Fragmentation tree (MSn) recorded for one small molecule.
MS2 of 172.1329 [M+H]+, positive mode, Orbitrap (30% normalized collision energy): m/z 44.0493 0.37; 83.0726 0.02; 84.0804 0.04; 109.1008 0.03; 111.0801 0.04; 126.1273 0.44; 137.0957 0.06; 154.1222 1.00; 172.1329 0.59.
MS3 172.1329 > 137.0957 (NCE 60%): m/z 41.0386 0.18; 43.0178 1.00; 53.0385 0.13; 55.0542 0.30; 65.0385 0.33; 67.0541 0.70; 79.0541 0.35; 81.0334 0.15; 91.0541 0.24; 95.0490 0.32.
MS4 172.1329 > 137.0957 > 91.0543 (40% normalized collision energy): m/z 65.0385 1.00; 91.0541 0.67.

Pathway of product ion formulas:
C9H18NO2+ -(H5NO)-> C9H13O+ -(C2H6O)-> C7H7+
Question: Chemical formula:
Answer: C9H17NO2
Question: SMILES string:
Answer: CC(C)(C(=O)O)C1CCCNC1
Question: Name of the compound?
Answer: 2-methyl-2-(piperidin-3-yl)propanoic acid
